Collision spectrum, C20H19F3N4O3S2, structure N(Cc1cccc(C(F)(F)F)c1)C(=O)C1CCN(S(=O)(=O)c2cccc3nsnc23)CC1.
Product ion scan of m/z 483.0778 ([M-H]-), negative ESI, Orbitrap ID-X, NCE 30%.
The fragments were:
above 30% of base peak: m/z 198.9631
5-30%: m/z 150.9963 / 153.0120 / 213.9739 / 135.0015 / 283.1057
below 5%: m/z 218.0748
